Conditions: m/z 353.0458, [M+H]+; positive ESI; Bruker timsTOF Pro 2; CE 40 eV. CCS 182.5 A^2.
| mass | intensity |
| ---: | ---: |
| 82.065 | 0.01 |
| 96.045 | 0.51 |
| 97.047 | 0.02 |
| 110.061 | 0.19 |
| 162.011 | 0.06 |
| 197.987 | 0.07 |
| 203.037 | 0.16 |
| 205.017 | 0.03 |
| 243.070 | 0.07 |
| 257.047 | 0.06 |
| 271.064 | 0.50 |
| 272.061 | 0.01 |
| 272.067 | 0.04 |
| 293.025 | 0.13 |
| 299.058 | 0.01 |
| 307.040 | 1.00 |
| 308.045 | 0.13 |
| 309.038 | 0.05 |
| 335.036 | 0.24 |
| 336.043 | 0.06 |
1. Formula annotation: C16H14Cl2N2O3
2. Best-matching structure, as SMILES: c1(C=Cc2nc(C)c(CCC(=O)O)c(=O)[nH]2)c(Cl)cccc1Cl
3. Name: 3-{2-[2-(2,6-dichlorophenyl)ethenyl]-4-methyl-6-oxo-1,6-dihydropyrimidin-5-yl}propanoic acid
